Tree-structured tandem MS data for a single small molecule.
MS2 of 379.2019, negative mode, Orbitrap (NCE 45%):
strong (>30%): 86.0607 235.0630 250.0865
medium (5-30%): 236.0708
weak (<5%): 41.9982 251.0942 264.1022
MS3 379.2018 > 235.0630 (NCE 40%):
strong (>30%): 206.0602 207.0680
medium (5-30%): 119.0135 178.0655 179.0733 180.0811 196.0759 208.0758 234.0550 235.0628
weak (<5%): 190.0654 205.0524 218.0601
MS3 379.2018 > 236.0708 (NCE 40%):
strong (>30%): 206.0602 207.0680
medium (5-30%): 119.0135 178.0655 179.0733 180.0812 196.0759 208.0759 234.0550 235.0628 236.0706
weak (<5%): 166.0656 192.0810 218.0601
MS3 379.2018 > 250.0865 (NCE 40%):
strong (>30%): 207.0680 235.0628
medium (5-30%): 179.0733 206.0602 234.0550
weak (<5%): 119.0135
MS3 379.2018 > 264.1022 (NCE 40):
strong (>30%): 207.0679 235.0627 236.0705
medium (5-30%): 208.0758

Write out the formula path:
C23H27N2O3- -(C7H15NO)-> C16H12NO2-
C23H27N2O3- -(C6H13NO)-> C17H14NO2-
adduct: [M-H]-
formula: C23H28N2O3
smiles: c1cc(OCC)c(OC)cc1C(CNC(=O)C(C)C)c1c[nH]c2ccccc12
